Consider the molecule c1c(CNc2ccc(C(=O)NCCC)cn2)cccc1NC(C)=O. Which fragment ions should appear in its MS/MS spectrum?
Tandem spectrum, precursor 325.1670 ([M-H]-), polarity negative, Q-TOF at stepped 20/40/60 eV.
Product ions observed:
LARGE [over 30%]: 283.1575 [C16H19N4O-]; 325.1691 [C18H21N4O2-]
MEDIUM [5 to 30%]: 93.0461 [C5H5N2-]; 147.0691; 198.1045 [C12H12N3-]
SMALL [up to 5%]: 92.0509 [C6H6N-]; 178.0981 [C9H12N3O-]; 240.1130 [C14H14N3O-]
